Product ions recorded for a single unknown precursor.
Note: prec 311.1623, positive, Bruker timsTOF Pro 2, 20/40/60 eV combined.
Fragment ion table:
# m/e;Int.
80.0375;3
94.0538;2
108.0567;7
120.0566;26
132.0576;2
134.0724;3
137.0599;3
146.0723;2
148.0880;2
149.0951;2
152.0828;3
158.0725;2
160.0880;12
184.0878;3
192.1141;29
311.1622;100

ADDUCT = [M+H]+
NEUTRAL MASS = 310.1542
FRAGMENTS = 192.1141 C10H14N3O+, 160.0880 C9H10N3+, 120.0566 C6H6N3+, 108.0567 C5H6N3+, 80.0375 C4H4N2+
FORMULA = C16H18N6O
GROUPS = methoxy, aniline nitrogen, nitrile, pyridine, pyrrolidine, pyrimidine
SMILES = COC1CC(CNc2ccc(C#N)nc2)N(c2ccncn2)C1
